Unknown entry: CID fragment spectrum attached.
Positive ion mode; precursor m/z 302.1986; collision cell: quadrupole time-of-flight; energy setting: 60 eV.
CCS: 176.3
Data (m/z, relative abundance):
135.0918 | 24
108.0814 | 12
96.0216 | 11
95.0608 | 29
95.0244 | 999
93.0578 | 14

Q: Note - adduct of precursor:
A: [M+H]+
Q: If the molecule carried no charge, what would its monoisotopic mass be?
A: 301.1903
Q: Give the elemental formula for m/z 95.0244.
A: C4H3N2O+
Q: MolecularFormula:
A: C16H23N5O
Q: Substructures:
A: amide; pyrrolidine; pyrazole
Q: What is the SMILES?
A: Cn1cc(C2CCCN2C(=O)c2cnn(C(C)(C)C)c2)cn1
Q: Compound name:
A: 4-[1-(1-tert-butyl-1H-pyrazole-4-carbonyl)pyrrolidin-2-yl]-1-methyl-1H-pyrazole
